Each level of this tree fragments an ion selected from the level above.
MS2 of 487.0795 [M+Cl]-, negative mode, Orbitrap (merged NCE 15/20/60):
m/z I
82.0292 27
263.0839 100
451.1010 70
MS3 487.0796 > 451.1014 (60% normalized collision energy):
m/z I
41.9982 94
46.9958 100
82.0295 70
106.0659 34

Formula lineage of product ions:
C20H25Cl2N4O2S2- -(ClH)-> C20H24ClN4O2S2-
{"formula": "C20H25ClN4O2S2", "smiles": "CCCSc1ncc(Cl)c(C(=O)NC(CCSC)C(=O)Nc2ccc(C)cc2)n1"}
